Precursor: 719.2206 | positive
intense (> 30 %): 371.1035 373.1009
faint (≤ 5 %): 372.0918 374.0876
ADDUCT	[2M+Na]+
FORMULA	C17H18ClFN4O
INSTRUMENT	Bruker timsTOF Pro 2
COLLISION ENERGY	20 eV
CCS	252.1
